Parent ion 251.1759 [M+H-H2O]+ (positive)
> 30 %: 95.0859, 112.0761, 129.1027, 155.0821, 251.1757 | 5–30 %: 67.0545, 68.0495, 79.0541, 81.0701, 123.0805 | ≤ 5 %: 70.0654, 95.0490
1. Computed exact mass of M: 268.1787
2. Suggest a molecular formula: C14H24N2O3
3. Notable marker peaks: 70.0654 = pyrrolinium (proline/pyrrolidine immonium)
4. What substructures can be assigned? amide, alcohol, pyrrolidine
5. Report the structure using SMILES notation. NC(=O)CC1CCN(C(=O)CC2(O)CCCCC2)C1
6. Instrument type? Bruker timsTOF Pro 2
7. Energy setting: 20/40/60 eV combined
8. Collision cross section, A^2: 158.2
